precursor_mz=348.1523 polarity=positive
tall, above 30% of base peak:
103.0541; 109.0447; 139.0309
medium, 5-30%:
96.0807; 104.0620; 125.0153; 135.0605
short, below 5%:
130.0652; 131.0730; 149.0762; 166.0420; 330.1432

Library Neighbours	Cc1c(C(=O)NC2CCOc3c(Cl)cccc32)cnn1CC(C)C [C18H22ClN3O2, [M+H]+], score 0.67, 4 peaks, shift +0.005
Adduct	[M+H]+
Neutral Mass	347.1452
Candidate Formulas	C20H23ClFNO (-0.6 ppm), C10H21ClF3N7O (+0.6 ppm), C15H20F3N3O3 (-1.9 ppm), C15H23ClF5N (+3.2 ppm), C13H20ClF2N7 (+3.9 ppm); 30 CHNOPSFCl formulas within 5 ppm
Formula	C20H23ClFNO
Fragments	139.0309 C8H8Cl+, 109.0447 C7H6F+, 103.0541 C8H7+
Class	Organoheterocyclic compounds > Piperidines > Benzylpiperidines
Smiles	OC(CN1CCC(Cc2ccc(F)cc2)CC1)c1ccc(Cl)cc1
Name	Eliprodil
Instrument	Orbitrap ID-X
Collision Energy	60% (normalized)
